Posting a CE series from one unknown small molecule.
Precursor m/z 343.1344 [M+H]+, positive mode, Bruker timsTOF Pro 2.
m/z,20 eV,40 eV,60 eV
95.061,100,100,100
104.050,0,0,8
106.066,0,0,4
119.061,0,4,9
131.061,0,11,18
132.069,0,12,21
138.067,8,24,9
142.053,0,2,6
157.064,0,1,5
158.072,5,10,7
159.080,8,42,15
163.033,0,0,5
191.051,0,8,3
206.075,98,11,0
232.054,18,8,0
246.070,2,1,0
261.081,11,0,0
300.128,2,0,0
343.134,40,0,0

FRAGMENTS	261.081 C12H13N4OS+; 232.054 C11H10N3OS+; 206.075 C10H12N3S+; 138.067 C6H8N3O+; 95.061 C5H7N2+
FORMULA	C16H18N6OS
SMILES	CSc1cnn(-c2ccccc2)c1NC(=O)NCc1ccnn1C
